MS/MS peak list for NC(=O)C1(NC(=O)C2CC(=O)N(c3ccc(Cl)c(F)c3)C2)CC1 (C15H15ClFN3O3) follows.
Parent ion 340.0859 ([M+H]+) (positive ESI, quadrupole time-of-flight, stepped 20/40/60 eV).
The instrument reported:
S, 30-100%:
158.0172 [C7H6ClFN+]
M, 5-30%:
323.0623 [C15H13ClFN2O3+], 166.0511 [C8H8NO3+], 138.0564
W, 0-5%:
128.9910 [C6H3ClF+], 122.0378, 110.0598 [C6H8NO+], 123.0507
